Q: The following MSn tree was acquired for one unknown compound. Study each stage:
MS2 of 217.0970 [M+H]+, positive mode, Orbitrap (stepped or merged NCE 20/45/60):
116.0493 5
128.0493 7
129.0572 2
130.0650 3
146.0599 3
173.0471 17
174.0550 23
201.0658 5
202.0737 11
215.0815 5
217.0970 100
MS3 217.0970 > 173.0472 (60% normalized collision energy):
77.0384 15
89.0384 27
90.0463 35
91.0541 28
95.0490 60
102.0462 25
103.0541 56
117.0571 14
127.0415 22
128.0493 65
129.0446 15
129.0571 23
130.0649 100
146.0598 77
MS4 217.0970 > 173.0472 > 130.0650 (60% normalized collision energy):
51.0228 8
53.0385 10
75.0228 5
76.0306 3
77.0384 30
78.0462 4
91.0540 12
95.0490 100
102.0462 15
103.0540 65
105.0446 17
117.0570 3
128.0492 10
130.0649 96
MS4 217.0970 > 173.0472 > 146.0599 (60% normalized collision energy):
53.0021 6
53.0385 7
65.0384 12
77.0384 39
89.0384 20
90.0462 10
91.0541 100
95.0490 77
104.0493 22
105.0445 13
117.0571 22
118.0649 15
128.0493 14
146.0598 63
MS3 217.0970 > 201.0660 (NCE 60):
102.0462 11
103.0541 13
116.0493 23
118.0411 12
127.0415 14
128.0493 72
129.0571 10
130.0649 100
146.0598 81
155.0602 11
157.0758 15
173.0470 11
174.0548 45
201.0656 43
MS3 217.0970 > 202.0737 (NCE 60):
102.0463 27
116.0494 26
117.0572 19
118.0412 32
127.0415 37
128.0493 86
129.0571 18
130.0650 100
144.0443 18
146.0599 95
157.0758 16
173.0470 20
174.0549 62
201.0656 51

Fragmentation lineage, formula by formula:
C12H13N2O2+ -(C2H6N)-> C10H7NO2+
C12H13N2O2+ -(CH4)-> C11H9N2O2+
C12H13N2O2+ -(CH3)-> C11H10N2O2+
Question: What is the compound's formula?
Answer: C12H12N2O2
Question: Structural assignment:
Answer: CN(C)c1cc(C(=O)O)c2ccccc2n1
